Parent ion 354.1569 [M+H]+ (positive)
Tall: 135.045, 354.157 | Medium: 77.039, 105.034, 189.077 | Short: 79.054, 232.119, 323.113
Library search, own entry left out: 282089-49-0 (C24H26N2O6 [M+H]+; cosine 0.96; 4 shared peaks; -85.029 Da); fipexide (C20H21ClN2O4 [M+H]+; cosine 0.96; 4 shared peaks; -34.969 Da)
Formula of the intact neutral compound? C18H19N5O3
What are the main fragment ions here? 189.077 C9H9N4O+, 135.045 C8H7O2+, 77.039 C6H5+
What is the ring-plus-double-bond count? 12
Give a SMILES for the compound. CN(Cc1ccc2c(c1)OCO2)C(=O)c1cn(C)nc1-c1cnn(C)c1
MS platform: Bruker timsTOF Pro 2
CE: stepped 20/40/60 eV
CCS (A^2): 187.8
